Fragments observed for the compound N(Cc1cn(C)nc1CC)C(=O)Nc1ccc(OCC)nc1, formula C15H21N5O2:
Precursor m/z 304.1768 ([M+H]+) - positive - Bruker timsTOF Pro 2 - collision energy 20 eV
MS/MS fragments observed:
304.1773 | 999
276.1454 | 118
194.0926 | 29
166.0980 | 25
165.0664 | 796
140.1187 | 113
137.0348 | 255
123.0921 | 200
111.0923 | 112
Collision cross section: 179.9
